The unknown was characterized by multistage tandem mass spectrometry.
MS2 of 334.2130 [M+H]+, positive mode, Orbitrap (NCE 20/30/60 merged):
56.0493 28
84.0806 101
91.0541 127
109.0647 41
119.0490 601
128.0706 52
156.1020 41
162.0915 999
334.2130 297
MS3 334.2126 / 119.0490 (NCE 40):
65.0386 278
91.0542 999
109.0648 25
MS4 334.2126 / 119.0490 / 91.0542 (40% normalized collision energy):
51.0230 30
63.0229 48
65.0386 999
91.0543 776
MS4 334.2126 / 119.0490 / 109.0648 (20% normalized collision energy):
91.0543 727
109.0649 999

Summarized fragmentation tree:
C18H28N3O3+, minus C10H21N3O2 gives C8H7O+, minus CO gives C7H7+
Which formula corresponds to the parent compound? C18H27N3O3
Write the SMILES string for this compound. CCOC(=O)N1CCC(NCCNC(=O)c2ccccc2C)CC1
